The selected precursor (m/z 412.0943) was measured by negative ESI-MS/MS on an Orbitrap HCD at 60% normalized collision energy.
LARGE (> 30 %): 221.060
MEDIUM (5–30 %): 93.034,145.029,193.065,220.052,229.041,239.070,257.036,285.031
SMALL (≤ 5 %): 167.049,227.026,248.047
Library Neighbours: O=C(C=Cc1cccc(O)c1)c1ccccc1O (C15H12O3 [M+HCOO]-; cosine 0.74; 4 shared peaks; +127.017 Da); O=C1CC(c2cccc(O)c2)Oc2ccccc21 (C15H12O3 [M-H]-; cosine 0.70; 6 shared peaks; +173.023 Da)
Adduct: [M-H]-
Candidate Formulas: C14H21ClF5NO5 (-3.1 ppm), C22H20ClNO5 (-3.4 ppm), C15H19F4N3O4S (-4.0 ppm), C17H17F2N3O7 (-4.6 ppm); 105 CHNOPSFCl formulas within 5 ppm
Formula: C22H20ClNO5
Smiles: O=C1C(=O)N(CC2CCCO2)C(c2ccc(O)cc2)C1=C(O)c1ccc(Cl)cc1
